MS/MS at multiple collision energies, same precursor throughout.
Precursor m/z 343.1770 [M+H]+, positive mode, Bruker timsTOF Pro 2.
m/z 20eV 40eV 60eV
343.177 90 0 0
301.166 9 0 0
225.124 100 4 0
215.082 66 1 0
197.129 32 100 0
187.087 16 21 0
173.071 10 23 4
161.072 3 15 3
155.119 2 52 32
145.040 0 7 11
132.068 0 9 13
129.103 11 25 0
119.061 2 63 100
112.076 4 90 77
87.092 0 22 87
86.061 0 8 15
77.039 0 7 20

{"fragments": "215.082 C12H11N2O2+; 197.129 C10H17N2O2+; 187.087 C11H11N2O+; 173.071 C10H9N2O+; 161.072 C9H9N2O+; 155.119 C8H15N2O+; 145.040 C8H5N2O+; 132.068 C8H8N2+", "formula": "C18H22N4O3", "smiles": "n1oc(CCCC(=O)N2CCN(C(C)=O)CC2)nc1-c1ccccc1", "name": "1-(4-acetylpiperazin-1-yl)-4-(3-phenyl-1,2,4-oxadiazol-5-yl)butan-1-one"}
